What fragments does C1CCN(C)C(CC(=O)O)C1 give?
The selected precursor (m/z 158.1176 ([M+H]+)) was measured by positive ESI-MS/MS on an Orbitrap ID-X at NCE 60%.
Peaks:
productMz <- c(42.0337, 44.0493, 65.0009, 70.0648, 80.0244, 98.0961)
int <- c(7.8, 12.9, 4.1, 58.3, 5.1, 100.0)
label <- c("C2H4N+", "C2H6N+", NA, "C4H8N+", NA, "C6H12N+")
